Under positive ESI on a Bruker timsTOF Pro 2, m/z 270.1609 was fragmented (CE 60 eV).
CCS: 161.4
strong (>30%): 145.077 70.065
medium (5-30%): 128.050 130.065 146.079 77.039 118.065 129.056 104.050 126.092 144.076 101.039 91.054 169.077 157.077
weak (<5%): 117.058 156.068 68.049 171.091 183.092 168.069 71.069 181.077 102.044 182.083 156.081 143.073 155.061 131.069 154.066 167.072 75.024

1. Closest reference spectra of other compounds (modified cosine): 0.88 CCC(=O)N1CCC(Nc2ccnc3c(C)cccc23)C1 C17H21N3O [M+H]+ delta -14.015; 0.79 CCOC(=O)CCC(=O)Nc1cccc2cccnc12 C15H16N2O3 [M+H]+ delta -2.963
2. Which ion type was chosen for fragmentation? [M+H]+
3. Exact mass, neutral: 269.1528
4. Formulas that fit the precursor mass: C16H19N3O (+3.0 ppm), C10H21F2N3O3 (-5.5 ppm), C11H19F4N3 (+7.9 ppm), C12H25ClFNO2 (-8.0 ppm); 12 CHNOPSFCl formulas within 10 ppm
5. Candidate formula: C16H19N3O
6. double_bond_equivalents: 9
7. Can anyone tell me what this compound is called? 1-{3-[(quinolin-4-yl)amino]pyrrolidin-1-yl}propan-1-one
8. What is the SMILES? CCC(=O)N1CCC(Nc2ccnc3ccccc23)C1
